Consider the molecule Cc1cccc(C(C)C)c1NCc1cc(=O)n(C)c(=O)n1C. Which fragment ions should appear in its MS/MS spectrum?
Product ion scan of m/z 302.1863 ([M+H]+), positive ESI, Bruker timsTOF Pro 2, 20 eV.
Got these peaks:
#1 134.0974	144
#2 141.0668	91
#3 149.1207	776
#4 154.0748	99
#5 214.1237	101
#6 245.1657	137
#7 260.1403	820
#8 302.1870	999
